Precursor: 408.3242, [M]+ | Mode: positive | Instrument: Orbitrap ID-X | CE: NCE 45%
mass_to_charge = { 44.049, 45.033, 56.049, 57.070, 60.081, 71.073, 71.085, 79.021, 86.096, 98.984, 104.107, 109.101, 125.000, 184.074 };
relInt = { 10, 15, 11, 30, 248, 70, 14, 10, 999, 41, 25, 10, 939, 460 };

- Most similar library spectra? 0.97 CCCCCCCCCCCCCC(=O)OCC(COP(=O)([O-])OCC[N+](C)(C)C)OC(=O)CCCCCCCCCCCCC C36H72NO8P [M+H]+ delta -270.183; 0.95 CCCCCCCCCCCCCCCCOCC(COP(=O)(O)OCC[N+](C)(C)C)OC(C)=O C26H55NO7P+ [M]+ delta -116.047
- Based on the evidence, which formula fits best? C21H47NO4P+
- Assign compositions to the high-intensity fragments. 184.074 C5H15NO4P+; 125.000 C2H6O4P+; 98.984 H4O4P+; 86.096 C5H12N+; 71.073 C4H9N+; 60.081 C3H10N+
- Key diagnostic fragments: 184.074 = phosphocholine head group, 104.107 = choline, 60.081 = protonated trimethylamine, 57.070 = butyl cation
- Which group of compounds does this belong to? Organonitrogen compounds / Quaternary ammonium salts
- To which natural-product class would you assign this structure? Fatty acids / Glycerophospholipids / Glycerophosphocholines
- Give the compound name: Miltefosine
- Translate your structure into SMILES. CCCCCCCCCCCCCCCCOP(=O)(O)OCC[N+](C)(C)C
- Biological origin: Xenorhabdus nematophila, Carica papaya
